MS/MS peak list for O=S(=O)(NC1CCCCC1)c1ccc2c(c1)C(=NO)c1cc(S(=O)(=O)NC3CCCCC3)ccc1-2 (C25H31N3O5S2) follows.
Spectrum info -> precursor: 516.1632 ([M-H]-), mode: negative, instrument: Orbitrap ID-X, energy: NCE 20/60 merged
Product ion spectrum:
{"msms": [[63.9622,4,"O2S-"],[196.0399,4],[244.0066,9],[273.1390,2],[287.9961,3],[290.1415,2],[342.1027,7],[354.1026,47],[386.0925,3],[516.1612,100,"C25H30N3O5S2-"]]}
